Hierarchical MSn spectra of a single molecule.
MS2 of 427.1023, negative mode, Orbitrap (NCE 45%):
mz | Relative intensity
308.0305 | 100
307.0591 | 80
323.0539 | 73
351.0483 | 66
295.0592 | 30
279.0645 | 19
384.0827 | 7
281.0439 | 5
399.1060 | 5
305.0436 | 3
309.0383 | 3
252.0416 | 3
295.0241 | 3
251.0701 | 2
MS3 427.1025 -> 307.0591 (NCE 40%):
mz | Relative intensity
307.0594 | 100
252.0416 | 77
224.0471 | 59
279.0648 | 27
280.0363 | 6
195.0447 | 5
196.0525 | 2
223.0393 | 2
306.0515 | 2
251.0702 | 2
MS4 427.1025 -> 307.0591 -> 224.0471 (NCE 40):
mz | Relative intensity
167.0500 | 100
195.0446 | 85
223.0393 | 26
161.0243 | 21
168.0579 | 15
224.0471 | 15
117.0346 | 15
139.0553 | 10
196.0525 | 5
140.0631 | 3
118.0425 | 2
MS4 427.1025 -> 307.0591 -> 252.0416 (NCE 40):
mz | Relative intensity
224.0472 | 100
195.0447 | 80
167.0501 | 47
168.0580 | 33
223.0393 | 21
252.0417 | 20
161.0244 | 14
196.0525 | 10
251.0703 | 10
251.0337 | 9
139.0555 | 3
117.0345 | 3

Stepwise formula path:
C22H19O9- -(C4H8O4)-> C18H11O5- -(C4H3O2)-> C14H8O3-
C22H19O9- -(C4H8O4)-> C18H11O5- -(C3H3O)-> C15H8O4-
Question: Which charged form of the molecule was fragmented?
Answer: [M-H]-
Question: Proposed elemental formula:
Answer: C22H20O9
Question: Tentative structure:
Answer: CC(C)(O)CC(O)c1ccc(O)c2c(=O)c3c(O)c4c(cc3oc12)OC1OC=CC41O
